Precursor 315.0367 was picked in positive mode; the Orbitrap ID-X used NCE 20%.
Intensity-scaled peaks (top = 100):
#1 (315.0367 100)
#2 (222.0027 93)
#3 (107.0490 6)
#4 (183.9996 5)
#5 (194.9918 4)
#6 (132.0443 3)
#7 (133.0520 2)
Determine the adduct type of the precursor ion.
[M+H]+
Possible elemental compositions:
C14H10N4OS2 (-0.6 ppm), C14H16ClO2PS (-0.9 ppm), C12H14Cl2F2O3 (+2.0 ppm); 46 CHNOPSFCl formulas within 5 ppm
Provide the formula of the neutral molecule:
C14H10N4OS2
Predicted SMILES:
c1ccc(OCc2nn3c(-c4cccs4)nnc3s2)cc1
